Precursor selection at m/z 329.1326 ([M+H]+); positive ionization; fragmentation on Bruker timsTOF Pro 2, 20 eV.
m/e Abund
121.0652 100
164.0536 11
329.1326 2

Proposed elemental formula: C18H20N2O2S
Fragment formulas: 164.0536 C9H10NS+, 121.0652 C8H9O+
What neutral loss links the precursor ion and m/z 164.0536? C9H11NO2
Marker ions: 121.0652 = methoxybenzyl
Deduced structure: COc1ccc(CNC(=O)CN2CCSc3ccccc32)cc1
Library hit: 2-(3,4-dihydro-2H-1,4-benzothiazin-4-yl)-N-[(4-methoxyphenyl)methyl]acetamide
